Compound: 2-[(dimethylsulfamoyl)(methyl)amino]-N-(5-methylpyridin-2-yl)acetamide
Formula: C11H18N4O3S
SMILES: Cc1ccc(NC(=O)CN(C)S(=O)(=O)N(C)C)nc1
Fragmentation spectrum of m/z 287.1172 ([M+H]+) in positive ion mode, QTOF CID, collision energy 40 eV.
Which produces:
171.023 | 100
135.056 | 62 [C7H7N2O+]
92.050 | 57 [C6H6N+]
107.061 | 54 [C6H7N2+]
119.061 | 49 [C7H7N2+]
108.012 | 38 [C2H6NO2S+]
109.077 | 31 [C6H9N2+]
121.077 | 15 [C7H9N2+]
149.072 | 9 [C8H9N2O+]
80.050 | 6 [C5H6N+]
124.007 | 6
178.098 | 6 [C9H12N3O+]
173.019 | 6
150.104 | 5 [C8H12N3+]
151.055 | 4 [C4H11N2O2S+]
CCS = 161.3
